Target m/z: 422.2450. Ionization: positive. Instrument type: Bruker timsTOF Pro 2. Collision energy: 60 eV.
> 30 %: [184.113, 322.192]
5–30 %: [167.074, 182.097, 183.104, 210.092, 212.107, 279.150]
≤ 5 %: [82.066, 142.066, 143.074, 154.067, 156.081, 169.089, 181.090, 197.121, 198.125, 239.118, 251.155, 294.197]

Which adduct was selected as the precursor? [M+H]+
Computed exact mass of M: 421.2365
Give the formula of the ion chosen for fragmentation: C25H32N3O3+
For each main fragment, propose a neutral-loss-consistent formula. 322.192 C20H24N3O+, 184.113 C13H14N+, 182.097 C13H12N+
State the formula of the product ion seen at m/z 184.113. C13H14N+
Which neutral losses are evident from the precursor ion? C5H8O2 (C5H8O2 (Boc group as isobutene + CO2)) to 322.192
MolecularFormula: C25H31N3O3
Double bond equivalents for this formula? 12
Detected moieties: amide, carbamate, benzene ring, pyridine, pyrrolidine
Structure, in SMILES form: Cc1ccc2nc(C3CC3)cc(C(=O)N3CC4CN(C(=O)OC(C)(C)C)CC4C3)c2c1
